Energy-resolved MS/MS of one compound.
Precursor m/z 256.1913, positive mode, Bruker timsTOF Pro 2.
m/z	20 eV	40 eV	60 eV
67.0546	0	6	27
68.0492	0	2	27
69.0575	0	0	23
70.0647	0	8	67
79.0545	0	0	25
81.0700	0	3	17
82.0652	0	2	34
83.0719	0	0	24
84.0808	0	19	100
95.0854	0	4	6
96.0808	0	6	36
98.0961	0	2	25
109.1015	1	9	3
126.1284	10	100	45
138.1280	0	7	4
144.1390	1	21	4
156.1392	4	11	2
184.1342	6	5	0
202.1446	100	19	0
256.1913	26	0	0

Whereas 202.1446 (C10H20NO3+) is the most intense fragment under gentle conditions, 84.0808 (C5H10N+) prevails under harsh ones.
Q: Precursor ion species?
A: [M+H]+
Q: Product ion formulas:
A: 202.1446 C10H20NO3+; 156.1392 C9H18NO+; 144.1390 C8H18NO+; 126.1284 C8H16N+; 98.0961 C6H12N+; 96.0808 C6H10N+; 84.0808 C5H10N+; 83.0719 C5H9N+
Q: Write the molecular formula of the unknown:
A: C14H25NO3
Q: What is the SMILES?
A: C1CN(C(=O)COCC2CC2)CC1(CO)C(C)C
